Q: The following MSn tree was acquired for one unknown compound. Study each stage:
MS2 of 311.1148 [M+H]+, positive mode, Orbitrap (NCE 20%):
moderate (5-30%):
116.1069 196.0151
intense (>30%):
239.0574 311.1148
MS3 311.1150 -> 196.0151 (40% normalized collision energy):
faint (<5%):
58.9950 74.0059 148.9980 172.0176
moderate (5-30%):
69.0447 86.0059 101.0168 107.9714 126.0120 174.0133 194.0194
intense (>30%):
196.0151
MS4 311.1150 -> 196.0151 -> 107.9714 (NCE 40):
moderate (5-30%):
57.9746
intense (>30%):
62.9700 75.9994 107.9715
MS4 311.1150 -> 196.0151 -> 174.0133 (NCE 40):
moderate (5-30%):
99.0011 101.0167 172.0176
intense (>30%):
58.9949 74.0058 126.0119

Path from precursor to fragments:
C11H18F3N4OS+ -(C6H13NO)-> C5H5F3N3S+
FORMULA: C11H17F3N4OS
SMILES: CC1(C)CN(CCNc2nc(C(F)(F)F)ns2)CCO1
